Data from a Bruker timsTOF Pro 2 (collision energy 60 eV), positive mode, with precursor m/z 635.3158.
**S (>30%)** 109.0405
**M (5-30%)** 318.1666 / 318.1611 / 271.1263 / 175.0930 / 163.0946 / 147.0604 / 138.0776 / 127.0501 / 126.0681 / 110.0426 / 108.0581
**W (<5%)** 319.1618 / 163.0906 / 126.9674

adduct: [2M+H]+
neutral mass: 317.1540
formula: C17H20FN3O2
precursor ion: C34H41F2N6O4+
rdbe: 9
smiles: Cn1cnc(C(=O)NCC2(c3ccc(F)cc3)CCOCC2)c1
